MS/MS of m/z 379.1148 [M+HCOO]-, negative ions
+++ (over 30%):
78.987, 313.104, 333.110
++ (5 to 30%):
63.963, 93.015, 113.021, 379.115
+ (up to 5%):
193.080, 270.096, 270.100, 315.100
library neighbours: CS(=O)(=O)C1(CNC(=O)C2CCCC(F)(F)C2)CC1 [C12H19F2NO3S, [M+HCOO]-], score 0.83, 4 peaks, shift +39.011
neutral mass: 334.1163
formula: C14H20F2N2O3S
smiles: CCC(NC(=O)NCCCS(C)(=O)=O)c1cc(F)ccc1F
instrument: Bruker timsTOF Pro 2
collision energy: stepped 20/40/60 eV
ccs: 184.7
